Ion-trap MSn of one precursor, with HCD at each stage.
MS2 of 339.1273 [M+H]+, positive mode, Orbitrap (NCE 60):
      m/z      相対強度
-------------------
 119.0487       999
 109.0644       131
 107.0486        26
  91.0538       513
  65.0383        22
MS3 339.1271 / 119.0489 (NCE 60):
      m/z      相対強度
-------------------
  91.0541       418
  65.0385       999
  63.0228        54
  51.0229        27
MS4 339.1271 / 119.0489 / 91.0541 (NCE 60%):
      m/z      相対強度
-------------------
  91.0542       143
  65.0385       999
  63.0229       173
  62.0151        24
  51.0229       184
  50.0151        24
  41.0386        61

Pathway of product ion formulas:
C18H19N4OS+, minus C10H12N4S gives C8H7O+, minus CO gives C7H7+
- Molecular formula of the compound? C18H18N4OS
- Write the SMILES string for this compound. Cc1ccccc1C(=O)NNc1ncnc2sc3c(c12)CCCC3
